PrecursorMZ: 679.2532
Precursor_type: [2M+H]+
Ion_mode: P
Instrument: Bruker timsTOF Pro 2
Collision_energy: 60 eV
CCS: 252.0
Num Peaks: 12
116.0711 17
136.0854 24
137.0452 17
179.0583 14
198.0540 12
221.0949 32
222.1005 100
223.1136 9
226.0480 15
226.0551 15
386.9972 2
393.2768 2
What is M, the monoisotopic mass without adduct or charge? 339.1219. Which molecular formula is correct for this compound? C18H17N3O4. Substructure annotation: amide; nitrile; benzene ring; furan. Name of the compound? 1-{5-[(2-cyanophenoxy)methyl]furan-2-carbonyl}-N-methylazetidine-3-carboxamide. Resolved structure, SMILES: CNC(=O)C1CN(C(=O)c2ccc(COc3ccccc3C#N)o2)C1.
